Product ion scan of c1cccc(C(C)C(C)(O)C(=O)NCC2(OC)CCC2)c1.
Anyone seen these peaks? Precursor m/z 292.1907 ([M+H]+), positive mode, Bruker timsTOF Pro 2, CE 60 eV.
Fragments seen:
mz,Abund
65.039,3.5
67.043,3.9
67.055,8.4
77.040,6.0
79.055,7.8
82.066,2.8
84.082,17.6
91.055,100.0
103.054,3.9
105.071,13.8
115.055,5.0
116.063,7.6
128.063,4.0
129.070,7.1
131.085,7.4
CCS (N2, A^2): 169.1
